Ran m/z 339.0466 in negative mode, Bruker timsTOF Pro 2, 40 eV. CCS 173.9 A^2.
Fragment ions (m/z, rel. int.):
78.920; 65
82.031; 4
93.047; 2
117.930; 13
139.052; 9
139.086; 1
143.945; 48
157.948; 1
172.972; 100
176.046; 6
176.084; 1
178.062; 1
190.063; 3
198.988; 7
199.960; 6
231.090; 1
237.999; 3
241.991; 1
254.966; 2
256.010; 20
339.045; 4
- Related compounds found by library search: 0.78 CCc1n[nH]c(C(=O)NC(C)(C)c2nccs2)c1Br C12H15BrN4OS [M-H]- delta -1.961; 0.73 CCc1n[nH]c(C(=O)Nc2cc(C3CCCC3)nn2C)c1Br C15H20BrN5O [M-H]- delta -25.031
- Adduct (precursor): [M-H]-
- Formula: C13H17BrN4O2
- Any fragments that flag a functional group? 78.920 = bromide
- Connectivity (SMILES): CCc1n[nH]c(C(=O)N2CCN(C3CC3)C(=O)C2)c1Br
